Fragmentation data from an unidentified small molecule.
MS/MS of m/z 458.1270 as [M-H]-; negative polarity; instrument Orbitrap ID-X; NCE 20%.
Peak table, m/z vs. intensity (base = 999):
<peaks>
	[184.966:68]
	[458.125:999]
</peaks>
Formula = C21H23Cl2N7O
Smiles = CCN1CCN(c2ncc(-c3cc(=O)nc(Nc4cc(Cl)cc(Cl)c4)[nH]3)c(C)n2)CC1
